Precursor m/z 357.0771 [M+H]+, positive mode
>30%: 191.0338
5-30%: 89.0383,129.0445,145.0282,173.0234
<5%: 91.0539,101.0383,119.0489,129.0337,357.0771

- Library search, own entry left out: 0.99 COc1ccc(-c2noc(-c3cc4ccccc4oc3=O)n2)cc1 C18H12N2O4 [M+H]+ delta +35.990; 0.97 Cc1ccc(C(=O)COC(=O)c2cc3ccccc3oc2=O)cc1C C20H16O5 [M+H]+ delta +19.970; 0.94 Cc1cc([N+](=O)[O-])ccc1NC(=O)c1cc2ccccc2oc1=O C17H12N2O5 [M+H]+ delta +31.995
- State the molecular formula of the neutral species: C22H12O5
- Give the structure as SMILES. O=C(c1cc2ccccc2oc1=O)c1coc2c1cc(O)c1ccccc12
- Which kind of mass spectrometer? Orbitrap ID-X
- Collision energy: merged NCE 20/30/60
